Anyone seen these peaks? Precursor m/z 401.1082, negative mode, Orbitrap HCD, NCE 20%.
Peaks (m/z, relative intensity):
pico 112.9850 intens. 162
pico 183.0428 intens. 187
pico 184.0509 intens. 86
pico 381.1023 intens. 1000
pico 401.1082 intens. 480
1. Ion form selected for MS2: [M-H]-
2. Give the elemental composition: C19H19FN4O3S
3. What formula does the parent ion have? C19H18FN4O3S-
4. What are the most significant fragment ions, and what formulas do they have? 381.1023 C19H17N4O3S-, 184.0509 C10H6N3O-, 183.0428 C10H5N3O-
5. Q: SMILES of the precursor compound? CNS(=O)(=O)c1cccc(C(C)NC(=O)c2cn[nH]c2-c2ccccc2F)c1
